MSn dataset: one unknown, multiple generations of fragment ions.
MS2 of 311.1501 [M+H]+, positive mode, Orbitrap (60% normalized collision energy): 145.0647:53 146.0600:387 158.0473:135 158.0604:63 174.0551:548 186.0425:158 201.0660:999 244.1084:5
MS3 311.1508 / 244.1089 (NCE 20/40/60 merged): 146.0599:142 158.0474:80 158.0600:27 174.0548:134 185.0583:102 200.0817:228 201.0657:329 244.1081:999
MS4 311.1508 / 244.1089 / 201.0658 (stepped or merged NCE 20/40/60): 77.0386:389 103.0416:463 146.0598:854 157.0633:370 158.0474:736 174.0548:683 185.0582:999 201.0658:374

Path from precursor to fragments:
C17H19N4O2+, minus C4H5N gives C13H14N3O2+, minus C2H5N gives C11H9N2O2+
1. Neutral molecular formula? C17H18N4O2
2. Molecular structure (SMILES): O(C)c1ccc(-c2[nH]ncc2C(=O)NCCn2cccc2)cc1
